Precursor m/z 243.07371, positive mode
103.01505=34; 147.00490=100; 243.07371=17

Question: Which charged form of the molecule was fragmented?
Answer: [M+Na]+
Question: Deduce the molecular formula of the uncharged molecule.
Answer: C11H12N2O3
Question: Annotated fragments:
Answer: 147.00490 C6H4NaO3+; 103.01505 C5H4NaO+
Question: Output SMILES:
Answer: Cc1cc(C)n(Cc2ccc(C(=O)O)o2)n1
Question: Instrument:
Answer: Orbitrap ID-X
Question: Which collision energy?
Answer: 20% (normalized)
